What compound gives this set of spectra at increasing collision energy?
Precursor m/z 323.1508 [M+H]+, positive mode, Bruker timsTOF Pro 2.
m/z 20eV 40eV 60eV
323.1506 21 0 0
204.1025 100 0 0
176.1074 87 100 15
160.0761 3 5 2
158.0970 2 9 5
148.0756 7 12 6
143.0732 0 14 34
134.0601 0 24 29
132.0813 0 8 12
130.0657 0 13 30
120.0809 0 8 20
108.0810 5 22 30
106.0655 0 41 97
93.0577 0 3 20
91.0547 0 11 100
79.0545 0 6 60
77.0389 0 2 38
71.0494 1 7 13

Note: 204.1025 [C12H14NO2+] is the top peak at low CE, replaced by 91.0547 [C7H7+] once the energy is high.
Q: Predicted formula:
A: C18H18N4O2
Q: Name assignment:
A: N-(3-{[(5-cyanopyridin-2-yl)amino]methyl}phenyl)oxolane-2-carboxamide
Q: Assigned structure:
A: N#Cc1ccc(NCc2cccc(NC(=O)C3CCCO3)c2)nc1
